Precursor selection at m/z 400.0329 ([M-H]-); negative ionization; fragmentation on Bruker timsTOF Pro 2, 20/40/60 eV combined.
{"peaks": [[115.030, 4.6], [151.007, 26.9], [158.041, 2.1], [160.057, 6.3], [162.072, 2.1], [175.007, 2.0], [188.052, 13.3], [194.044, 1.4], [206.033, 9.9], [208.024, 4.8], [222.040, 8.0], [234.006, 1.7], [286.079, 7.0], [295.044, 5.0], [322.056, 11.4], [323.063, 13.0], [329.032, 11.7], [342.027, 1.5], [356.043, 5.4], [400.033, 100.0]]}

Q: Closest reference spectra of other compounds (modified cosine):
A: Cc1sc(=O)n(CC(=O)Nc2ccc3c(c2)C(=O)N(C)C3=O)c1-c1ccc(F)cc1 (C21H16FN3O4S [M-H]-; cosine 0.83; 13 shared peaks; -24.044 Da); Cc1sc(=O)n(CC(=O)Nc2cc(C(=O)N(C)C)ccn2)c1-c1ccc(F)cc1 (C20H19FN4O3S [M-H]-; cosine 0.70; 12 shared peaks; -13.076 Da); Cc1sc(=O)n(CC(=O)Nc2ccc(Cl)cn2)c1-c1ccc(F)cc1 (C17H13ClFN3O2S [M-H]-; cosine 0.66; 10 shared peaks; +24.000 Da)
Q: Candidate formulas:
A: C19H13ClFN3O2S (+0.2 ppm), C11H15Cl2F2N7OS (-0.5 ppm), C12H12FN7O4S2 (+6.4 ppm); 221 CHNOPSFCl formulas within 10 ppm
Q: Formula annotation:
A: C19H13ClFN3O2S
Q: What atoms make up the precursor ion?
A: C19H12ClFN3O2S-
Q: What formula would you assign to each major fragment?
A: 356.043 C18H12ClFN3S-, 329.032 C17H11ClFN2S-, 323.063 C18H12FN2OS-, 222.040 C11H9FNOS-, 208.024 C10H7FNOS-, 206.033 C10H7FN2S-, 151.007 C7H4ClN2-, 115.030 C7H3N2-
Q: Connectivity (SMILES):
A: N(C(=O)Cn1c(-c2ccc(F)cc2)c(C)sc1=O)c1ccc(C#N)c(Cl)c1
